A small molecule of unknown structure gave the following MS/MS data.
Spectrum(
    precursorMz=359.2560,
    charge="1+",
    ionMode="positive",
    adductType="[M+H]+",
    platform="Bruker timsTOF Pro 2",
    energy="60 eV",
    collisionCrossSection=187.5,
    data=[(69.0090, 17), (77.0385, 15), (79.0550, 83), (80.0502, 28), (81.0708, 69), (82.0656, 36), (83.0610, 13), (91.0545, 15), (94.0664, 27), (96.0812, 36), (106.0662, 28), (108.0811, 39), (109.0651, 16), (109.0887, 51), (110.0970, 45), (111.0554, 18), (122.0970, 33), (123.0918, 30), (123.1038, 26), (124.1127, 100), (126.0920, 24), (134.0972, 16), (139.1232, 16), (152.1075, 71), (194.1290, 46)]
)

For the [M+H]+ case the neutral comes to 359.2560 - 1.0073 = 358.2487 Da.
10 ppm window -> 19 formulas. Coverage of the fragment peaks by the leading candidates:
C16H31FN6O2 -1.5 ppm, 100%
C19H30N6O +1.7 ppm, 100%
C17H35N4O2P -2.9 ppm, 100%
C16H34N6OS -7.7 ppm, 100%
Parsimony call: C19H30N6O (+1.7 ppm, RDBE 8) beats C16H31FN6O2, which covers the fragments equally but needs more heteroatom kinds.
Major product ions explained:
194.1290 C10H16N3O+, loss of C9H15N3
124.1127 C8H14N+, loss of C11H17N5O
110.0970 C7H12N+, loss of C12H19N5O
109.0887 C7H11N+, loss of C12H20N5O
108.0811 C7H10N+, loss of C12H21N5O
81.0708 C6H9+, loss of C13H22N6O
79.0550 C6H7+, loss of C13H24N6O
Substructure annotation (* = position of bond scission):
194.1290 *CCN1CCCC(Cc2nc(*)no2)C1
124.1127 *CCN1CCCC(C*)C1
81.0708 *CCCCCC*
Pretty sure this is c1ncn(CCN2CCCC(Cc3nc(C4CCCCCC4)no3)C2)n1 - formula checks out as C19H30N6O.
